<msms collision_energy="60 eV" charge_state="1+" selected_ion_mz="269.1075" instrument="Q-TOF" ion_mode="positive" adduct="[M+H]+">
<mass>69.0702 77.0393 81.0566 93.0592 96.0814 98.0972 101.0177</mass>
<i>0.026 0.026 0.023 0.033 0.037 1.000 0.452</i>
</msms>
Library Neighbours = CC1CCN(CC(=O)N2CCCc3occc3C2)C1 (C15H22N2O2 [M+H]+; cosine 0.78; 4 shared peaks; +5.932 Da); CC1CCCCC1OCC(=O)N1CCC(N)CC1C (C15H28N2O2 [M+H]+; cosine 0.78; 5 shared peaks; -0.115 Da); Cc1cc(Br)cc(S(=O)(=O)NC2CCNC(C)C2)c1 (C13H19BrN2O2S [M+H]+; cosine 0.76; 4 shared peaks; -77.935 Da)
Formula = C11H16N4O2S
Rdbe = 6
Smiles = n1nsc(C(=O)N2CCC(C)CC2C(N)=O)c1C
Name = 4-methyl-1-(4-methyl-1,2,3-thiadiazole-5-carbonyl)piperidine-2-carboxamide
